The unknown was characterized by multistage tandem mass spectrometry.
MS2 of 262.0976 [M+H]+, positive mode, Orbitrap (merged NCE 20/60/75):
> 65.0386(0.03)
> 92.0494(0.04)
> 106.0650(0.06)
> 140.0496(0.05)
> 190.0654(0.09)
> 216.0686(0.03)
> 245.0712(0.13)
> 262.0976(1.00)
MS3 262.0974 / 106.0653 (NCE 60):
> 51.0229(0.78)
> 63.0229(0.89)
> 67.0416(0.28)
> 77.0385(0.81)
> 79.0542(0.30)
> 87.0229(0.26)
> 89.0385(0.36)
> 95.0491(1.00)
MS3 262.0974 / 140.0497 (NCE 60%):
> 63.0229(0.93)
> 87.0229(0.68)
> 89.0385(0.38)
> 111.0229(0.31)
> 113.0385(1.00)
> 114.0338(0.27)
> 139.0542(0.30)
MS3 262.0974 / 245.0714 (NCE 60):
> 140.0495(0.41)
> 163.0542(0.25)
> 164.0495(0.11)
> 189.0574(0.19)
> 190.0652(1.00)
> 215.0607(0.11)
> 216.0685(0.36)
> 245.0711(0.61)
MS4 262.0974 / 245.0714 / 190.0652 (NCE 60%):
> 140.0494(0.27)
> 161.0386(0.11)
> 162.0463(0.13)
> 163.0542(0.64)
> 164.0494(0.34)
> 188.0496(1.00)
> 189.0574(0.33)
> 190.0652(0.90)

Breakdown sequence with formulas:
C16H12N3O+, minus H3N gives C16H9N2O+, minus C2HNO gives C14H8N+
{"formula": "C16H11N3O", "smiles": "N=c1cc2oc3cc(N)ccc3nc-2c2ccccc12"}
